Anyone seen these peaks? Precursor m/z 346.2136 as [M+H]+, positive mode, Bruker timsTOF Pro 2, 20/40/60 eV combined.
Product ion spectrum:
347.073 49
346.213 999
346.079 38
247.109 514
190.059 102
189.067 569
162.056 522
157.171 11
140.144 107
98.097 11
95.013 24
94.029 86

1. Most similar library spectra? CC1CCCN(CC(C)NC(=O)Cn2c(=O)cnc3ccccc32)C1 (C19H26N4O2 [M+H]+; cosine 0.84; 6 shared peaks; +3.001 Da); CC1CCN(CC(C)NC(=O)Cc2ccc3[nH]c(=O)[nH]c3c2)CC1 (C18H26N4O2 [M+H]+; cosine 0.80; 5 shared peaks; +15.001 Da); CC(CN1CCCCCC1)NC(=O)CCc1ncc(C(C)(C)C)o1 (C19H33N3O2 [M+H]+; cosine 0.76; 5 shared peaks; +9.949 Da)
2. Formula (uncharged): C19H27N3O3
3. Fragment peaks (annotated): 247.109 C13H15N2O3+; 189.067 C10H9N2O2+; 162.056 C9H8NO2+
4. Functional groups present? amide, tertiary amine, piperidine, furan
5. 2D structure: Cc1oc(-c2ccco2)nc1CC(=O)NC(C)CN1CCC(C)CC1
